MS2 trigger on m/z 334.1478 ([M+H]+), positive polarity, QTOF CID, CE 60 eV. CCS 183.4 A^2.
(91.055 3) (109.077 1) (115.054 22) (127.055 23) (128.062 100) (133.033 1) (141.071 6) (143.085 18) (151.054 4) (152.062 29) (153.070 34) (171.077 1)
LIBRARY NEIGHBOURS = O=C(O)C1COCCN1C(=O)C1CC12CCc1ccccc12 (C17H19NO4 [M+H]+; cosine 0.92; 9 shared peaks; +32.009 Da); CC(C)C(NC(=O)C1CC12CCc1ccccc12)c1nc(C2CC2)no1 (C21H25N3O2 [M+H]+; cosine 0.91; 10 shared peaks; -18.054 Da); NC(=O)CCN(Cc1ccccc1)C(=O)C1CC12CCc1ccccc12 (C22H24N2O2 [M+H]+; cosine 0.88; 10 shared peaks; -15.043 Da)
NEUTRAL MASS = 333.1399
FORMULA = C18H23NO3S
PRECURSOR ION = C18H24NO3S+
FRAGMENTS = 153.070 C12H9+, 152.062 C12H8+, 128.062 C10H8+
DIAGNOSTIC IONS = 91.055 = benzyl/tropylium
RDBE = 8
GROUPS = amide, sulfone, benzene ring
SMILES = CN(CC1CCS(=O)(=O)C1)C(=O)C1CC12CCc1ccccc12
